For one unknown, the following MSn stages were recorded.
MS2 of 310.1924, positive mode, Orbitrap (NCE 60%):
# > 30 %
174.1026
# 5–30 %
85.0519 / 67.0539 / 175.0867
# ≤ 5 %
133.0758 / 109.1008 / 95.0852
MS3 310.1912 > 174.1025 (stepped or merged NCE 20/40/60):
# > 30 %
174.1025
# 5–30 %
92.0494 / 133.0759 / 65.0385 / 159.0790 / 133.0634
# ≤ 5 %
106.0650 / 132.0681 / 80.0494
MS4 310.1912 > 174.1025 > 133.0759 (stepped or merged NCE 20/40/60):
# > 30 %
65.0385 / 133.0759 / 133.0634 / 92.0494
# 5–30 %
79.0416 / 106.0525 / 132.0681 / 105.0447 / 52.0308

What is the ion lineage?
C19H24N3O+ -(C9H12O)-> C10H12N3+ -(C2H3N)-> C8H9N2+
Ion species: [M+H]+
What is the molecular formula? C19H23N3O
Compound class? Benzodiazines
Identify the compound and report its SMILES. c1(NC(=O)CC2CC3CCC2C3)ccc2nc(C)c(C)nc2c1
